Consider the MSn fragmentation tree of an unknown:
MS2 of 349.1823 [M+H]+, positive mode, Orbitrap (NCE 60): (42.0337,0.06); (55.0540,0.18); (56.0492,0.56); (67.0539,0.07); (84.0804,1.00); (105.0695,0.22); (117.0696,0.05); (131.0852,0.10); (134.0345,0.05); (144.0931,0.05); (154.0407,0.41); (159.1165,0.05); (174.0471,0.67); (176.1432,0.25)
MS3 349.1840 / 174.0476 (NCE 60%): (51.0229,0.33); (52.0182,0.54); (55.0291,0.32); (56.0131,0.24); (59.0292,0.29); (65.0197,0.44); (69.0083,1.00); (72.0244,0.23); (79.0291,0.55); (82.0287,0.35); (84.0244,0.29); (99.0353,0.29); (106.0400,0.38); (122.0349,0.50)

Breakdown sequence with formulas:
C18H23F2N4O+, minus C12H17N gives C6H6F2N3O+
Formula	C18H22F2N4O
Smiles	c1(C)ccccc1C1CCN(C(=O)Nc2ccn(CC(F)F)n2)CC1
